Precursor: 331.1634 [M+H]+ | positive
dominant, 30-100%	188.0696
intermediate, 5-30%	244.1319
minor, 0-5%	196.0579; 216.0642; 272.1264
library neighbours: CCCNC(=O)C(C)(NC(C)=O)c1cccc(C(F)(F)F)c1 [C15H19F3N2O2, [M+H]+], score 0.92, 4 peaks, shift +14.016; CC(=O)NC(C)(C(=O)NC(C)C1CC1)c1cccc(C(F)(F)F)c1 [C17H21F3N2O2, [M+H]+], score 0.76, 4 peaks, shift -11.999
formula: C16H21F3N2O2
precursor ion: C16H22F3N2O2+
rdbe: 6
smiles: CC(=O)NC(C)(C(=O)NCC(C)C)c1cccc(C(F)(F)F)c1
instrument: Bruker timsTOF Pro 2
collision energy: 40 eV
ccs: 173.7
